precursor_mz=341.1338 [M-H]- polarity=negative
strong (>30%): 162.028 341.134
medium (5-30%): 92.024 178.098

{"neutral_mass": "342.1416", "formula": "C14H17F3N6O", "fragments": "178.098 C9H12N3O-; 162.028 C5H3F3N3-; 92.024 C4H2N3-", "smiles": "COCc1n[nH]c(C2CCCCN2c2nccc(C(F)(F)F)n2)n1", "instrument": "Bruker timsTOF Pro 2", "collision_energy": "stepped 20/40/60 eV", "ccs": "179.8"}
